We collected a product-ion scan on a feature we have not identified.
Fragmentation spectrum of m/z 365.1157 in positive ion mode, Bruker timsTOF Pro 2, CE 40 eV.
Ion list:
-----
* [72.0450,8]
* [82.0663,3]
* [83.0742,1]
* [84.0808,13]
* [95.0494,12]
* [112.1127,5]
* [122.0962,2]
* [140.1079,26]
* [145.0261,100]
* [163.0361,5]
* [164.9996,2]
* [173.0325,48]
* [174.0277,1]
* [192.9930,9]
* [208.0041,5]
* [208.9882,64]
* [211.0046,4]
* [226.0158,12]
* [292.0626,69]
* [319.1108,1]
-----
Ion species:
[M+H]+
Anyone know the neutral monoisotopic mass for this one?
364.1068
Best-matching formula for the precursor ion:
C15H20F3N2O3S+
Assign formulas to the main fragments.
292.0626 C12H13F3NO2S+; 208.9882 C7H4F3O2S+; 145.0261 C7H4F3+; 140.1079 C8H14NO+; 84.0808 C5H10N+
The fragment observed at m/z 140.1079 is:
C8H14NO+
What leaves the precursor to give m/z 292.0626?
C3H7NO
Molecular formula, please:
C15H19F3N2O3S
Rings/DBs:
6
Substructures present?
amide, sulfonamide, benzene ring, trifluoromethyl
SMILES:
CCNC(=O)C1(NS(=O)(=O)c2ccc(C(F)(F)F)cc2)CCCC1
